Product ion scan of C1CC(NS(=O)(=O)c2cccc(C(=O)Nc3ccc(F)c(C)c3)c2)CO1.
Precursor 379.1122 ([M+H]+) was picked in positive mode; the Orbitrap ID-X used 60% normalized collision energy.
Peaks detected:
m=70.065 h=521 = C4H8N+, m=71.049 h=982 = C4H7O+, m=105.033 h=734 = C7H5O+, m=168.996 h=469 = C7H5O3S+, m=184.007 h=380 = C7H6NO3S+, m=188.051 h=999, m=202.066 h=973, m=208.076 h=959 = C14H10NO+
